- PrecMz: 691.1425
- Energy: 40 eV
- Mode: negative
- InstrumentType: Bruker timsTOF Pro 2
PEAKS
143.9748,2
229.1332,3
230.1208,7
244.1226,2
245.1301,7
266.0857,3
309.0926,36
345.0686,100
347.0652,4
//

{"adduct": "[2M-H]-", "formula": "C14H19ClN2O4S", "smiles": "CC(NC(=O)c1cc(S(N)(=O)=O)c(Cl)o1)C1CC2CCC1C2"}
